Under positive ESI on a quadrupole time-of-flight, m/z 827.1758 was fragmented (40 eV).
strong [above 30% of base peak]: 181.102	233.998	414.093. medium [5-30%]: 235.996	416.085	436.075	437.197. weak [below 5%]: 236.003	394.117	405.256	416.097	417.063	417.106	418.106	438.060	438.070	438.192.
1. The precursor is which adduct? [2M+H]+
2. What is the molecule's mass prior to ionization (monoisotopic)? 413.0852
3. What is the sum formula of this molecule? C22H20ClNO3S
4. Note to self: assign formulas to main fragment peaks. 414.093 C22H21ClNO3S+; 233.998 C8H9ClNO3S+; 181.102 C14H13+
5. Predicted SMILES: c1ccccc1CC(NC(=O)c1cc(S(C)(=O)=O)ccc1Cl)c1ccccc1
